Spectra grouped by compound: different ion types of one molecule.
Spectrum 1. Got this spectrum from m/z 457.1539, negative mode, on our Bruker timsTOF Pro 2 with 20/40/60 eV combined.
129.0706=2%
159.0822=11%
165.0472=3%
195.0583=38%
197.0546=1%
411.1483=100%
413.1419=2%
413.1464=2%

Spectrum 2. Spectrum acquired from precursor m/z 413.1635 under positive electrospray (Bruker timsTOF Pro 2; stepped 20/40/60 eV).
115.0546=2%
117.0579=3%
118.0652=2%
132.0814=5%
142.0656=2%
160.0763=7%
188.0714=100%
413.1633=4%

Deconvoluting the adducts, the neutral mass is 412.1557 from 457.1539 as [M+HCOO]-; 412.1562 from 413.1635 as [M+H]+.
{"formula": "C23H25ClN2O3", "fragments": "from the [M+H]+ precursor, 188.0714 C11H10NO2+, 160.0763 C10H10NO+, 132.0814 C9H10N+, 117.0579 C8H7N+", "smiles": "CN1C(=O)CCc2cc(C(=O)NCC3(c4ccc(Cl)cc4)CCOCC3)ccc21"}
